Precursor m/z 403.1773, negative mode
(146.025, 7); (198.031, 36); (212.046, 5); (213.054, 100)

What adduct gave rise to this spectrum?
[M-H]-
Molecular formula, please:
C23H24N4O3
Which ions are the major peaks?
212.046 C11H6N3O2-; 198.031 C10H4N3O2-
Which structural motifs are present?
methoxy, tertiary amine, nitrile, benzene ring, morpholine
Structure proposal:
COc1ccc(-c2nc(C#N)c(NCC(c3ccccc3)N3CCOCC3)o2)cc1
Instrument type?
Bruker timsTOF Pro 2
Which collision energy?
40 eV
CCS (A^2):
208.9
